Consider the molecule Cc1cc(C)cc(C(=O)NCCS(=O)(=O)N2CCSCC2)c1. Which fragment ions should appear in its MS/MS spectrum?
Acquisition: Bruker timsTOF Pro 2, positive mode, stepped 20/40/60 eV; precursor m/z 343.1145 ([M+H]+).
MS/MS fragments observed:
5-30%: [77.0392 79.0550 103.0545 104.0538 176.1078]
30-100%: [105.0706 133.0656 240.0697]
CCS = 183.5
